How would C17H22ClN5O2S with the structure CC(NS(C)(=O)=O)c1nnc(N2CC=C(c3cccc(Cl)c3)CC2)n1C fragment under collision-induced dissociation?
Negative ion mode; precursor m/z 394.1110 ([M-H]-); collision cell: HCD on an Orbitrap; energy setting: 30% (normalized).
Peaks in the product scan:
55.030 34
63.962 3
67.030 4
78.985 22
93.996 16
120.012 100
217.053 6
230.071 17
273.091 4
394.111 18
